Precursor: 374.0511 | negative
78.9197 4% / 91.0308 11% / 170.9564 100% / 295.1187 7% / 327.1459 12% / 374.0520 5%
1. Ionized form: [M-H]-
2. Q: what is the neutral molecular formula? C17H18BrN3O2
3. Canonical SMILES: COc1cccc(C2(NC(=O)Nc3ccncc3Br)CCC2)c1
4. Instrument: Bruker timsTOF Pro 2
5. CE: stepped 20/40/60 eV
6. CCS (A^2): 202.1
